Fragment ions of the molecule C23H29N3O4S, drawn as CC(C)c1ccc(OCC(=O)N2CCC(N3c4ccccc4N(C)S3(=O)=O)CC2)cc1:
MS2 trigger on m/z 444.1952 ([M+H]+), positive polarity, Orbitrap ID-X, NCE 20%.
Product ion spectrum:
[
[84.0806 0.028]
[119.0602 0.035]
[133.0760 0.061]
[159.0916 0.103]
[187.1230 0.715]
[218.1176 0.058]
[232.1698 0.047]
[244.1446 0.054]
[258.1491 0.099]
[260.1647 0.221]
[380.2332 0.372]
[444.1948 1.000]
]
